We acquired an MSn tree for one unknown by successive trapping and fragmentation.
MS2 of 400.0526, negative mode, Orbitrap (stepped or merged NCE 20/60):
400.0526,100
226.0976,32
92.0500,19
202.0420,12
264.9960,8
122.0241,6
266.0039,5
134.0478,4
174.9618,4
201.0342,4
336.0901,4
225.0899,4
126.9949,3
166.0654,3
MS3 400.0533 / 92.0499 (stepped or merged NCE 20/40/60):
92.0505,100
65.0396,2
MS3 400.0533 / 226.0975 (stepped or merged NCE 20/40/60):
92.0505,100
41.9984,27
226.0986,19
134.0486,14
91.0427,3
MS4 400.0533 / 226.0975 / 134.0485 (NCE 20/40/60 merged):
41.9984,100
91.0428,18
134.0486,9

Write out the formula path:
C19H15ClN3O3S-, minus C13H9ClN2O3S gives C6H6N-
C19H15ClN3O3S-, minus C6H3ClO2S gives C13H12N3O-, minus C6H6N gives C7H6N2O-
Q: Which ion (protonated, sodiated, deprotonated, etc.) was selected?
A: [M-H]-
Q: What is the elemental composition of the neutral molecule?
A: C19H16ClN3O3S
Q: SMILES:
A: O=C(NCc1ccccn1)c1ccc(NS(=O)(=O)c2cccc(Cl)c2)cc1
